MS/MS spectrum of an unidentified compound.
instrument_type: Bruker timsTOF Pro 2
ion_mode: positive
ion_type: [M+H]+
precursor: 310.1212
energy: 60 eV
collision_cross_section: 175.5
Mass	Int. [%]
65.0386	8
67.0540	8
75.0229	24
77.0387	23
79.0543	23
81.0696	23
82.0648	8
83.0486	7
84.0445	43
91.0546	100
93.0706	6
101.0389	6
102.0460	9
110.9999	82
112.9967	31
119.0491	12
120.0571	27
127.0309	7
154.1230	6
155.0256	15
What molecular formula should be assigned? C16H20ClNO3
Connectivity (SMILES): CC(Oc1cccc(Cl)c1)C(=O)N1CC2(CCOCC2)C1
